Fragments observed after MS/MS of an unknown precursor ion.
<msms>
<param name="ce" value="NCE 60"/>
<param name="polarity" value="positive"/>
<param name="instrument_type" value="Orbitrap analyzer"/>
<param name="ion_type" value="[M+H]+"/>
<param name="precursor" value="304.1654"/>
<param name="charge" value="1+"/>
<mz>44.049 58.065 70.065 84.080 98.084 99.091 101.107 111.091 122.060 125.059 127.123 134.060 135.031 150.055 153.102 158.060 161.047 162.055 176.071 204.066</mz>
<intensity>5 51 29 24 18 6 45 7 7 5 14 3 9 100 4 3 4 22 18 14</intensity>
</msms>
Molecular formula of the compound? C16H21N3O3. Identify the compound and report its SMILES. COc1cccc(N2C(=O)CC(N3CCN(C)CC3)C2=O)c1. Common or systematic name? 1-(3-methoxyphenyl)-3-(4-methylpiperazin-1-yl)pyrrolidine-2,5-dione.
